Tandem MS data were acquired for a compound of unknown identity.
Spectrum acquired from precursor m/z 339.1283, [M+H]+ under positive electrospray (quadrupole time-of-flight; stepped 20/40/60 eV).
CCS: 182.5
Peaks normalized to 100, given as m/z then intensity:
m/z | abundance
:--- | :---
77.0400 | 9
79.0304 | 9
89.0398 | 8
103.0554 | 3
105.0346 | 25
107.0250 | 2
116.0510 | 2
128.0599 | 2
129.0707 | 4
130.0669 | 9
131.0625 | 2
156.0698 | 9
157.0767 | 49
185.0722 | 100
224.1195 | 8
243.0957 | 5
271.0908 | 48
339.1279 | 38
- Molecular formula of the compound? C18H18N4OS
- What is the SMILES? n1cccn1Cc1ccc(C(=O)N(c2nc(C)cs2)C2CC2)cc1
